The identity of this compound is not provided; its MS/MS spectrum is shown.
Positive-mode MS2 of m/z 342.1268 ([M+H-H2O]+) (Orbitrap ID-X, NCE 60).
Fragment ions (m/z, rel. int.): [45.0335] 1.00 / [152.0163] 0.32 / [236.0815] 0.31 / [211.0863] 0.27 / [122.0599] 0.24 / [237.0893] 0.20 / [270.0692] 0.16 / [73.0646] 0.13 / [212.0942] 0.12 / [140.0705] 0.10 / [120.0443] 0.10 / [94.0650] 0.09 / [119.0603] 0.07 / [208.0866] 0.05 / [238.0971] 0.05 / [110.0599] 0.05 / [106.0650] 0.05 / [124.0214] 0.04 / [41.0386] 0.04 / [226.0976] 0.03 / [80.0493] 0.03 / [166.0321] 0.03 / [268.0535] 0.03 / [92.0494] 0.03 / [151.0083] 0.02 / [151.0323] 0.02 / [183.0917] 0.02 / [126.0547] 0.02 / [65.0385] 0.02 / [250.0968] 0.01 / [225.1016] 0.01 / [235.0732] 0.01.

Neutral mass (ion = [M+H-H2O]+): 342.1268 + 17.0033 = 359.1301 Da.
Mass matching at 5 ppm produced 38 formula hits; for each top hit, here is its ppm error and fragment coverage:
C18H21N3O3S -0.8 ppm, 100%
C9H23FN7O3PS -1.1 ppm, 94%
C12H22N7O2PS +2.1 ppm, 96%
C13H21F4N3O2S +2.9 ppm, 83%
C11H18FN9O2S +3.5 ppm, 97%
Top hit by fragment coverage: C18H21N3O3S [-0.8 ppm, RDBE 10]
Proposed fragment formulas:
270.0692 C14H12N3OS+, loss of C4H8O
152.0163 C7H6NOS+, loss of C11H14N2O
122.0599 C7H8NO+, loss of C11H12N2OS
73.0646 C4H9O+, loss of C14H11N3OS
45.0335 C2H5O+, loss of C16H15N3OS
Give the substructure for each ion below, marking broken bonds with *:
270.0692 *c1ccnc(C[S+]([O-])c2nc3ccccc3[nH]2)c1C
152.0163 *c1ccnc(C[S+](*)[O-])c1C
73.0646 *CCCOC
So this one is Rabeprazole, C18H21N3O3S, with SMILES COCCCOc1ccnc(C[S+]([O-])c2nc3ccccc3[nH]2)c1C.
